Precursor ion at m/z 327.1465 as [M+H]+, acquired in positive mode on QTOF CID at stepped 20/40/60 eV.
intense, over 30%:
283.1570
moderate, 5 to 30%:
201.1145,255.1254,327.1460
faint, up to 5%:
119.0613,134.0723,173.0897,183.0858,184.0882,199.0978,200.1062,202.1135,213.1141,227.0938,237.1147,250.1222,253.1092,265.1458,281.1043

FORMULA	C17H18N4O3
SMILES	c1(C2CC2)n[nH]c(-c2cccc(NC(=O)C3(C(=O)O)CCC3)c2)n1
